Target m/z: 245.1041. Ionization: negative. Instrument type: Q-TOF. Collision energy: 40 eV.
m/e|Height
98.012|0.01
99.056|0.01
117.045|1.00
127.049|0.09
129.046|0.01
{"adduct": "[M-H]-", "candidate_formulas": "C12H14N4O2 (-1.2 ppm), C10H19N2O3P (-7.9 ppm), C11H19ClN2O2 (-8.7 ppm), C8H10N10 (+9.7 ppm), C12H19FO2S (+9.7 ppm); 13 CHNOPSFCl formulas within 10 ppm", "formula": "C12H14N4O2", "smiles": "CCC(NC(=O)c1cnc2ccccn12)C(N)=O"}
